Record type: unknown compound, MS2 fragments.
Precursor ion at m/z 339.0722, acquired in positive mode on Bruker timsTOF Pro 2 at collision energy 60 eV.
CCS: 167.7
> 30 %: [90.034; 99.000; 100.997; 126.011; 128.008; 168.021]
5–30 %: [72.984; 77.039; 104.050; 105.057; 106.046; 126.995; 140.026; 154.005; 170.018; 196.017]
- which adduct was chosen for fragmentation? [M+H]+
- neutral_monoisotopic_mass: 338.0645
- Write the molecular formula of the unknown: C13H14ClF3N2O3
- Annotated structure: CC(=O)Nc1ccc(Cl)c(C(=O)N(CCO)CC(F)(F)F)c1
